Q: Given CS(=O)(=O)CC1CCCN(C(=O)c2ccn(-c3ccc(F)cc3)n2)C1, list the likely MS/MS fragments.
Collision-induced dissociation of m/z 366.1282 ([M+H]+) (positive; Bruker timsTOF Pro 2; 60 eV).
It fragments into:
ion at 95.0301, 57 (C6H4F+)
ion at 107.0298, 136
ion at 114.0343, 43
ion at 134.0408, 784
ion at 141.0454, 150
ion at 160.0439, 231
ion at 161.0508, 173 (C9H6FN2+)
ion at 189.0464, 999 (C10H6FN2O+)
